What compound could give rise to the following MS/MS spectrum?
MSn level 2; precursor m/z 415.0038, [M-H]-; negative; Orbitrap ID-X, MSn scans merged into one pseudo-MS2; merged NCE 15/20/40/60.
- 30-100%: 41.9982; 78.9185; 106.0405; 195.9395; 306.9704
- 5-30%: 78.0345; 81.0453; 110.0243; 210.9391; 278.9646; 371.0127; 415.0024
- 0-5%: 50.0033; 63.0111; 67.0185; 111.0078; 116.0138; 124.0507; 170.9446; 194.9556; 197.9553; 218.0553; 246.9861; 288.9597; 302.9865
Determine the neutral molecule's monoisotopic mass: 416.0120. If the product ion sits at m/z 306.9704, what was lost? C5H4N2O. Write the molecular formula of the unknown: C17H13BrN4O4. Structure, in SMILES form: Cc1cc(C(=O)NN=Cc2cc(Br)ccc2OC(=O)c2ccco2)n[nH]1.
